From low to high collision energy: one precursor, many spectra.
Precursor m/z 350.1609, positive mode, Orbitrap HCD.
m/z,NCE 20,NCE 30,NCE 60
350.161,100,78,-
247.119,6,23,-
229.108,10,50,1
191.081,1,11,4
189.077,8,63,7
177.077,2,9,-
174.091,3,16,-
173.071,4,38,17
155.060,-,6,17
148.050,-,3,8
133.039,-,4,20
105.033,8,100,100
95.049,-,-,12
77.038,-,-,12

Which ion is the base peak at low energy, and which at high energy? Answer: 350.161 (C19H20N5O2+) and 105.033 (C7H5O+), respectively.
1. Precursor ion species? [M+H]+
2. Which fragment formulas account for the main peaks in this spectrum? 229.108 C12H13N4O+, 189.077 C9H9N4O+, 174.091 C11H12NO+, 173.071 C10H9N2O+, 155.060 C10H7N2+, 105.033 C7H5O+, 77.038 C6H5+
3. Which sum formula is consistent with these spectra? C19H19N5O2
4. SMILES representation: Cc1noc(-c2cccnc2N2CCC(NC(=O)c3ccccc3)C2)n1
